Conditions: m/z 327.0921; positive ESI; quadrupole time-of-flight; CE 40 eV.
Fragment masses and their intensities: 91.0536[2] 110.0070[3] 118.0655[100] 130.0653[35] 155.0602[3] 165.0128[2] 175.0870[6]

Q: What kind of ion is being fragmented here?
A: [M+H]+
Q: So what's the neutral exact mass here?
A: 326.0837
Q: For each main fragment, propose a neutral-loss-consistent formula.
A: 175.0870 C10H11N2O+; 130.0653 C9H8N+; 118.0655 C8H8N+
Q: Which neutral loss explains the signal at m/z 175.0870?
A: C6H4N2OS
Q: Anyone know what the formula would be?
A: C16H14N4O2S
Q: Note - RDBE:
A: 12
Q: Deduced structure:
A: C(c1nc(-c2cccs2)no1)N1c2ccccc2CC1C(N)=O
